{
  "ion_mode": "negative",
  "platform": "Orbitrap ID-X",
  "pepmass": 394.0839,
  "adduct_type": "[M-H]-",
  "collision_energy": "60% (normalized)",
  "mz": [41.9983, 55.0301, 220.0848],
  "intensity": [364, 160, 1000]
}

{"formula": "C17H19Cl2N5O2", "fragments": "220.0848 C9H10N5O2-, 41.9983 CNO-", "smiles": "Cc1nnc(CNC(=O)C2CCCN2C(=O)c2cc(Cl)ccc2Cl)n1C", "name": "1-(2,5-dichlorobenzoyl)-N-[(4,5-dimethyl-4H-1,2,4-triazol-3-yl)methyl]pyrrolidine-2-carboxamide"}
